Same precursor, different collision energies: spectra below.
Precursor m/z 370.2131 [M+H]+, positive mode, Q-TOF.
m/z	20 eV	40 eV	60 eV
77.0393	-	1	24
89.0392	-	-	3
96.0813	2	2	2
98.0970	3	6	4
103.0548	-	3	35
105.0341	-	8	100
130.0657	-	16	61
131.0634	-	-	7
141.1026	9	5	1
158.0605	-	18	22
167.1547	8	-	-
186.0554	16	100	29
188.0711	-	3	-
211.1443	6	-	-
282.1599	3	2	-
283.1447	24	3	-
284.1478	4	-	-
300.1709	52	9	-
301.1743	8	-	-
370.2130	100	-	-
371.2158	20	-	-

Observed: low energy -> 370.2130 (C21H28N3O3+) base peak; high energy -> 105.0341 (C7H5O+) base peak.
Annotate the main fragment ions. 300.1709 C17H22N3O2+, 283.1447 C17H19N2O2+, 186.0554 C11H8NO2+, 158.0605 C10H8NO+, 130.0657 C9H8N+, 105.0341 C7H5O+, 77.0393 C6H5+. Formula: C21H27N3O3. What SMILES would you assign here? Cc1nc(C(=O)N2CCCC(CNC(=O)C(C)C)C2)c(-c2ccccc2)o1. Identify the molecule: 2-methyl-N-{[1-(2-methyl-5-phenyl-1,3-oxazole-4-carbonyl)piperidin-3-yl]methyl}propanamide.
